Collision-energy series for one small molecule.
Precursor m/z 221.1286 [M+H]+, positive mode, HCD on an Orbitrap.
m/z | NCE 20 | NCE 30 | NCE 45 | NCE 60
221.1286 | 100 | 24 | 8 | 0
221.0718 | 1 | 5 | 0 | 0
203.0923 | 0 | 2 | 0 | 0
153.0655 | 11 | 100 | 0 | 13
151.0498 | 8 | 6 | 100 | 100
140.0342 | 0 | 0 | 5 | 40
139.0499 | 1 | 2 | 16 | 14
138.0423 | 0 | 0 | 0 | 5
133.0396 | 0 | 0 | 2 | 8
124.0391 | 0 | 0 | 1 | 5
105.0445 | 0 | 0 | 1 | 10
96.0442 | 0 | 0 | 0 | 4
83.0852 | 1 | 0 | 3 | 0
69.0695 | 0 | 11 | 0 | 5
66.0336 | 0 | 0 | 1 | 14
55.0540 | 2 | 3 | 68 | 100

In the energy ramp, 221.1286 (C12H17N2O2+) starts as the base peak and 151.0498 (C7H7N2O2+) ends as it.
1. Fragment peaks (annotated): 153.0655 C7H9N2O2+, 151.0498 C7H7N2O2+, 139.0499 C6H7N2O2+, 105.0445 C6H5N2+, 69.0695 C5H9+, 66.0336 C4H4N+, 55.0540 C4H7+
2. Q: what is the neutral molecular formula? C12H16N2O2
3. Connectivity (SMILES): CCC1CCCN1c1cc(C(=O)O)ccn1
4. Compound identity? 2-(2-ethylpyrrolidin-1-yl)pyridine-4-carboxylic acid
